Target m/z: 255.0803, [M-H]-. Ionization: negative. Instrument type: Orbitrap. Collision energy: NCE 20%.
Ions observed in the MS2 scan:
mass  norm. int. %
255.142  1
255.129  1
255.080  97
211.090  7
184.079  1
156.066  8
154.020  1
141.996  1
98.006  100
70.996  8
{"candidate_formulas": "C11H16N2O3S (-2.3 ppm), C11H13F5O (-4.2 ppm), C12H17O4P (+4.4 ppm); 14 CHNOPSFCl formulas within 5 ppm", "formula": "C11H16N2O3S", "precursor_ion": "C11H15N2O3S-", "smiles": "Cc1ncsc1C(=O)NC(C(=O)O)C(C)(C)C"}
